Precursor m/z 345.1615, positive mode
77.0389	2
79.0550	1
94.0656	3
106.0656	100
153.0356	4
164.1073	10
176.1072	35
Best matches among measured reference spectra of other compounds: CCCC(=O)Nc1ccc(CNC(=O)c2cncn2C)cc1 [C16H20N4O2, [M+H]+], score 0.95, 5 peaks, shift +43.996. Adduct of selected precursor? [M+H]+. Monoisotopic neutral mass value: 344.1536. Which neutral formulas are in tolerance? C10H23F2N6O3P (+1.4 ppm), C19H21FN2O3 (+1.8 ppm), C14H27F2O5P (-6.4 ppm), C15H27ClF2O4 (-6.9 ppm), C14H19F3N6O (-8.8 ppm); 62 CHNOPSFCl formulas within 10 ppm. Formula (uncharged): C19H21FN2O3. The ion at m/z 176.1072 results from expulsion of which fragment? C8H8FNO2. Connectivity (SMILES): COc1cc(C(=O)NCc2ccc(NC(=O)C(C)C)cc2)ccc1F. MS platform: Bruker timsTOF Pro 2. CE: stepped 20/40/60 eV. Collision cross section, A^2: 193.9.
